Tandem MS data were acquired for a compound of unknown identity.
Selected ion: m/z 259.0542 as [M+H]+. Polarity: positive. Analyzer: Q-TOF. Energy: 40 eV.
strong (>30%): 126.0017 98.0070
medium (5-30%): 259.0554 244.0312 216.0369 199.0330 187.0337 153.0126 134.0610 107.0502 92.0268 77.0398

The [M+H]+ assignment implies a neutral mass of 259.0542 - 1.0073 = 258.0469 Da.
Neutral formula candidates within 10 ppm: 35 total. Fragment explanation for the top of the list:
C10H11FN2O3S -2.0 ppm, 91%
C13H10N2O2S +2.4 ppm, 94%
C8H11ClN6S +5.7 ppm, 87%
C8H10F4N2OS +7.5 ppm, 76%
C13H10N2O2S accounts for the largest share of fragment intensity and is selected (+2.4 ppm, RDBE 10).
Fragment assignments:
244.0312 C12H8N2O2S+, loss of a methyl radical (CH3)
216.0369 C11H8N2OS+, loss of C2H3O
199.0330 C11H7N2S+, loss of C2H4O2
153.0126 C6H5N2OS+, loss of C7H6O
107.0502 C7H7O+, loss of C6H4N2OS
92.0268 C6H4O+, loss of C7H7N2OS
77.0398 C6H5+, loss of C7H6N2O2S; phenyl
Correct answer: COc1cccc(Oc2ncnc3ccsc23)c1 with formula C13H10N2O2S
